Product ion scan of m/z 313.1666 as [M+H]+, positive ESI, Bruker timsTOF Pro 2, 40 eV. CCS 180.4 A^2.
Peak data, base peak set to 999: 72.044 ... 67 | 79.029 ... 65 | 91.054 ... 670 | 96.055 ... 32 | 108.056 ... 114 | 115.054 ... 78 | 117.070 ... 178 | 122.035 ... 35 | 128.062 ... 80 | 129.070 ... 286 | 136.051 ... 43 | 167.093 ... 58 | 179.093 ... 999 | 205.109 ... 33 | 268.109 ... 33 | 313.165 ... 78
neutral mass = 312.1586
precursor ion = C17H21N4O2+
fragments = 179.093 C8H11N4O+; 129.070 C10H9+; 91.054 C7H7+
formula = C17H20N4O2
rdbe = 10
groups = amide, alcohol, aniline nitrogen, benzene ring
smiles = CCNC(=O)c1ccc(N2CC(CO)(c3ccccc3)C2)nn1
